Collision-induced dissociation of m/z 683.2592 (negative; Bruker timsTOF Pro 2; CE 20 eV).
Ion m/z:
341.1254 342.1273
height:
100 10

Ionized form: [2M-H]-
From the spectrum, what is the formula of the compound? C17H18N4O4
What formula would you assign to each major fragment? 341.1254 C17H17N4O4-
